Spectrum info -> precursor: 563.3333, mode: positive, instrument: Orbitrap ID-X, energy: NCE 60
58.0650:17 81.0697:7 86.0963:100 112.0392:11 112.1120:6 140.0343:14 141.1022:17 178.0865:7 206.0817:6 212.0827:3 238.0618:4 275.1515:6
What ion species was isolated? [M+H]+
Formulas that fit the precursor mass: C31H42N6O4 (-1.3 ppm), C25H53Cl2FN4O2S (+1.8 ppm), C27H46N8OS2 (+4.3 ppm); 126 CHNOPSFCl formulas within 5 ppm
Predicted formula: C31H42N6O4
Neutral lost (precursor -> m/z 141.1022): C24H30N4O3
2D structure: CC1(C)CC(Oc2ccc(C(=O)Nc3ccc(NC(=O)Nc4cc(C(C)(C)C)on4)cc3)nc2)CC(C)(C)N1CC
